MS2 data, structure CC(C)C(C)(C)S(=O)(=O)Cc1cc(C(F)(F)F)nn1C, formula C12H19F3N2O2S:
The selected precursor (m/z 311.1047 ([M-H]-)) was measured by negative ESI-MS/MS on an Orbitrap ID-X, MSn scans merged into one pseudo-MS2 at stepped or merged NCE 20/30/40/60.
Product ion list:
68.9957  29 "CF3-", 143.0426  47 "C6H5F2N2-", 161.0333  100 "C6H4F3N2-", 163.0126  46, 163.0489  34 "C6H6F3N2-", 226.0034  40 "C6H5F3N2O2S-", 227.0108  22 "C6H6F3N2O2S-", 311.1048  60 "C12H18F3N2O2S-".
